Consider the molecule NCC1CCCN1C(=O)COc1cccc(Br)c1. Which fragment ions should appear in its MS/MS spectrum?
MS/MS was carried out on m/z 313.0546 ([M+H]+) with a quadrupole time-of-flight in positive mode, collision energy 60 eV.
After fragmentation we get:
70.0655,8 [C4H8N+];74.0154,2 [C6H2+];76.0317,3 [C6H4+];77.0395,4 [C6H5+];78.0470,8 [C6H6+];82.0661,10 [C5H8N+];83.0736,3 [C5H9N+];84.0816,46 [C5H10N+];96.0820,4 [C6H10N+];112.0752,3 [C6H10NO+];154.9496,100 [C6H4Br+];156.9652,4 [C6H6Br+];182.9552,5;184.9603,7 [C7H6BrO+]
